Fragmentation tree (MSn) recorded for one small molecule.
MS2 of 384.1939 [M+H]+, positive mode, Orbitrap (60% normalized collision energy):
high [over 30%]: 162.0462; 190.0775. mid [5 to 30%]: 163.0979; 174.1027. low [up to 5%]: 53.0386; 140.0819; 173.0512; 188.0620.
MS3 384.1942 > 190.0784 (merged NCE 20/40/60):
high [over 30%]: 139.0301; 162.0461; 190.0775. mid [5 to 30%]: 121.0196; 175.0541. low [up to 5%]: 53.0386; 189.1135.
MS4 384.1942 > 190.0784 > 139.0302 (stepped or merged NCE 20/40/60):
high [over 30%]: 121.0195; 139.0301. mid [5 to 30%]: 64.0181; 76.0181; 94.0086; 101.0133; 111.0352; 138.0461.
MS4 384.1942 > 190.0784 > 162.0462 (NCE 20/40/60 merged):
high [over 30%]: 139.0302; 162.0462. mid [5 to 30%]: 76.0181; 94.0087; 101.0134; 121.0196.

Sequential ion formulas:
C19H23FN7O+ -(C9H14N4O)-> C10H9FN3+ -(C2H4)-> C8H5FN3+
FORMULA	C19H22FN7O
SMILES	c1c(C#N)cnc(NC2CCN(c3nc(C(=O)N(C)C)nc(C)c3C)C2)c1F
